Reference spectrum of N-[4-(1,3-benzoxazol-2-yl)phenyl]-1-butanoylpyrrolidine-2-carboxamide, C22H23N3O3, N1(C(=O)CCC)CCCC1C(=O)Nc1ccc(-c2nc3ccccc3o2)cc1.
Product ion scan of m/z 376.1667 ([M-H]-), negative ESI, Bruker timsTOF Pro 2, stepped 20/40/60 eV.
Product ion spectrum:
Big peaks (over 30%) | 306.1249 [C18H16N3O2-]	209.0720 [C13H9N2O-]	376.1664 [C22H22N3O3-]
Mid-size peaks (5 to 30%) | 118.0291 [C7H4NO-]
